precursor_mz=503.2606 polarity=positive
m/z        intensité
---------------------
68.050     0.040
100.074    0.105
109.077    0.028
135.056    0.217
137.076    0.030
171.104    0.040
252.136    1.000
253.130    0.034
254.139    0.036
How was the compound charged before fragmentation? [2M+H]+
Monoisotopic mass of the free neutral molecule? 251.1270
From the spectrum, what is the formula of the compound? C12H17N3O3
Which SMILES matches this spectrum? Cc1ncc(C(=O)NCC2(O)CCOC2)c(C)n1
Molecule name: N-[(3-hydroxyoxolan-3-yl)methyl]-2,4-dimethylpyrimidine-5-carboxamide
MS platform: Bruker timsTOF Pro 2
Energy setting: stepped 20/40/60 eV
